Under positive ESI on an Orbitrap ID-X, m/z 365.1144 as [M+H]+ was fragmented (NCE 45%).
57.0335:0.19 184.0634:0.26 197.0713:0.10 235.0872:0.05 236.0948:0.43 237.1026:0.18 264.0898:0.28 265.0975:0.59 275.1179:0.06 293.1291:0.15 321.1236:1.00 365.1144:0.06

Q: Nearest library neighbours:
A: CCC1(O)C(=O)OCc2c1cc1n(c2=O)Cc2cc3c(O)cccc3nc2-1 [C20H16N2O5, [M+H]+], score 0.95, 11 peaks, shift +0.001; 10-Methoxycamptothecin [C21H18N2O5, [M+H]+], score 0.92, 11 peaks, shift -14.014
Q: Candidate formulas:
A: C8H19F3N8OS2 (-1.1 ppm), C19H22FO2PS (+2.5 ppm), C20H16N2O5 (+3.3 ppm), C10H15ClF2N10O (-4.3 ppm); 65 CHNOPSFCl formulas within 5 ppm
Q: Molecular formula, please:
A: C20H16N2O5
Q: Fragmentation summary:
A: 321.1236 C19H17N2O3+, 293.1291 C18H17N2O2+, 275.1179 C18H15N2O+, 265.0975 C16H13N2O2+, 264.0898 C16H12N2O2+, 237.1026 C15H13N2O+, 236.0948 C15H12N2O+, 57.0335 C3H5O+
Q: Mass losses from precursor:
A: CO2 (carbon dioxide) to 321.1236
Q: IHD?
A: 14
Q: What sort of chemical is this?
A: Camptothecins
Q: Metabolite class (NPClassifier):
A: Alkaloids / Tryptophan alkaloids / Pyrroloquinoline alkaloids
Q: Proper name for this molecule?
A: 10-Hydroxycamptothecin
Q: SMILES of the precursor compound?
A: CCC1(O)C(=O)OCc2c1cc1n(c2=O)Cc2cc3cc(O)ccc3nc2-1
